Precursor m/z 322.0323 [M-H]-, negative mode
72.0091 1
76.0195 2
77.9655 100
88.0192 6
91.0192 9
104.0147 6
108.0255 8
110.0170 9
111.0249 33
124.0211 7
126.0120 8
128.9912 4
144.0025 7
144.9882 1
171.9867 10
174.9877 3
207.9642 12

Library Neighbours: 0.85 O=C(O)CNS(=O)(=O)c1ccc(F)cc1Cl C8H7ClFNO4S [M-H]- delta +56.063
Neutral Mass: 323.0394
Candidate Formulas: C12H15ClFNO4S (+0.4 ppm), C8H14ClN7OS2 (+1.9 ppm), C8H17Cl2FN3O3P (+8.4 ppm), C9H19ClFNO4S2 (-10.0 ppm); 88 CHNOPSFCl formulas within 10 ppm
Formula: C12H15ClFNO4S
Fragments: 207.9642 C6H4ClFNO2S-; 128.9912 C6H3ClF-; 77.9655 NO2S-
Smiles: c1c(F)ccc(S(=O)(=O)NC(C(=O)O)C(C)(C)C)c1Cl
Instrument: Bruker timsTOF Pro 2
Collision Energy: 60 eV
Ccs: 163.5
